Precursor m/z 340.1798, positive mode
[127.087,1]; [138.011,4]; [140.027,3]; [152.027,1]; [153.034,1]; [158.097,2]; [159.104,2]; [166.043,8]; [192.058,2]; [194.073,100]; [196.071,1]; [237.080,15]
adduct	[M+H]+
neutral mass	339.1714
candidate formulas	C14H29NO6S (+2.8 ppm), C17H26ClN3O2 (+3.4 ppm), C10H20F3N9O (-5.2 ppm), C20H22FN3O (-6.4 ppm); 32 CHNOPSFCl formulas within 10 ppm
formula	C17H26ClN3O2
smiles	CC(CO)C(C)NC(=O)NC1CCCN(c2ccccc2Cl)C1
instrument	Bruker timsTOF Pro 2
collision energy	40 eV
ccs	180.6
